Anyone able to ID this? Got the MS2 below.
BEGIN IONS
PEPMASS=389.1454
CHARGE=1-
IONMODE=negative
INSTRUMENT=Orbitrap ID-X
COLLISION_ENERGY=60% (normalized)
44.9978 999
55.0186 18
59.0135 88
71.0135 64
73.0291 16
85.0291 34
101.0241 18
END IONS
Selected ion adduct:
[M+HCOO]-
Exact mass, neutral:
344.1471
The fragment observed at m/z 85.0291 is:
C4H5O2-
Single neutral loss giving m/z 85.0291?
C13H20O8
Chemical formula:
C16H24O8
Chemical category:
Carbohydrates and carbohydrate conjugates
2D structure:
COc1ccc(C(O)C(C)OC2OC(CO)C(O)C(O)C2O)cc1
Any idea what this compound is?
(-)-erythro-Anethole glycol 2-glucoside
